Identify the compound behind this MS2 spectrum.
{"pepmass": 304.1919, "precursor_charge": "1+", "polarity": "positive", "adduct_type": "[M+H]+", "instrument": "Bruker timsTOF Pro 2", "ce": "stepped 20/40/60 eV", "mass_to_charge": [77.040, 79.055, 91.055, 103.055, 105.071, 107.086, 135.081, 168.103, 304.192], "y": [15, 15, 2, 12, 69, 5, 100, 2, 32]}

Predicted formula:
C18H25NO3
Annotated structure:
COc1ccc(C)cc1CN1C(C(=O)O)CC2CCCCC21
